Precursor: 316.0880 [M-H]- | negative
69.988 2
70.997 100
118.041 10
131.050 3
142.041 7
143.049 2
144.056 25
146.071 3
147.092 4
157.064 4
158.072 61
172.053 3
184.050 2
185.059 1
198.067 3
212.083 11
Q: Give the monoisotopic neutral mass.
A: 317.0946
Q: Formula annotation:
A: C14H15N5O2S
Q: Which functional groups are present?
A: amide, lactam, pyridine
Q: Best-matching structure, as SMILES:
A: C1(C)(C)CN(C(=O)c2snnc2C)c2cnccc2NC1=O
Q: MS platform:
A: Bruker timsTOF Pro 2
Q: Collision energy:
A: 40 eV
Q: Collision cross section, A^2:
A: 173.4
